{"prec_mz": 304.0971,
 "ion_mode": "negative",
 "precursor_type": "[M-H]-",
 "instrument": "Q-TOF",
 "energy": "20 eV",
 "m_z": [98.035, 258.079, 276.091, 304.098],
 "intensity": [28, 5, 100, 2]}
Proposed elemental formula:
C14H16ClN5O
Which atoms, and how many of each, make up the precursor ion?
C14H15ClN5O-
SMILES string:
O=C(Cn1cnnn1)NC1(c2cccc(Cl)c2)CCCC1
